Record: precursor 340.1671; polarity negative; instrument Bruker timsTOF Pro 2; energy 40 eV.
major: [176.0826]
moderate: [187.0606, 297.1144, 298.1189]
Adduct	[M-H]-
Neutral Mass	341.1739
Candidate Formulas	C19H23N3O3 (+1.3 ppm), C13H24N7O2P (+4.3 ppm), C11H24FN5O6 (+9.7 ppm); 42 CHNOPSFCl formulas within 10 ppm
Formula	C19H23N3O3
Fragments	298.1189 C16H16N3O3-, 176.0826 C9H10N3O-
Smiles	CC(C)c1noc(C23CCCC2CN(C(=O)c2cccc(O)c2)C3)n1
